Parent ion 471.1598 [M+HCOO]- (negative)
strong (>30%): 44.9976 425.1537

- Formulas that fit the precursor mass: C17H31ClF4O3S (-0.6 ppm), C23H26N2O4S (+0.6 ppm), C16H26N8O2S2 (-1.0 ppm), C17H27N6O3PS (+3.1 ppm); 98 CHNOPSFCl formulas within 5 ppm
- Suggest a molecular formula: C23H26N2O4S
- Elemental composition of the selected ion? C24H27N2O6S-
- Which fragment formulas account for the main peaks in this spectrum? 425.1537 C23H25N2O4S-
- Top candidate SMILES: CCOc1cc(C(=O)NCc2cncc(-c3ccsc3)c2)cc(OCC)c1OCC
- Instrument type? Orbitrap ID-X
- Energy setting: NCE 15%
